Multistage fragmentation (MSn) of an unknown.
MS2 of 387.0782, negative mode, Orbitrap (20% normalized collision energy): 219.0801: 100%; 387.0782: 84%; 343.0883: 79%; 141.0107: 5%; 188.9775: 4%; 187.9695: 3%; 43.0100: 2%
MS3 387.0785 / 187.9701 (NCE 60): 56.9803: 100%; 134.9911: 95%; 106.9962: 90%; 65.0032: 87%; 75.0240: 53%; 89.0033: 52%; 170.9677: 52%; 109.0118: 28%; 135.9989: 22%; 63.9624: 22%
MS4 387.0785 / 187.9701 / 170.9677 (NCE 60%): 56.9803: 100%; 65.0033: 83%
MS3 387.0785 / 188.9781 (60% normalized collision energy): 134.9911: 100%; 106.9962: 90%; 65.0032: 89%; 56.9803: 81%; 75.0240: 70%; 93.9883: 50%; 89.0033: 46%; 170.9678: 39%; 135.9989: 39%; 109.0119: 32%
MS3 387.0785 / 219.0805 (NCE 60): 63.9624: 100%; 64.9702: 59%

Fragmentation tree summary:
C16H20ClN2O5S-, minus C9H15N2O3 gives C7H5ClO2S-, minus HO gives C7H4ClOS-
C16H20ClN2O5S-, minus C9H14N2O3 gives C7H6ClO2S-
C16H20ClN2O5S-, minus C8H5ClO2 gives C8H15N2O3S-
adduct: [M-H]-
formula: C16H21ClN2O5S
name: 3-chloro-4-methyl-5-({[1-(morpholin-4-yl)cyclopropyl]methyl}sulfamoyl)benzoic acid
smiles: Cc1c(Cl)cc(C(=O)O)cc1S(=O)(=O)NCC1(N2CCOCC2)CC1
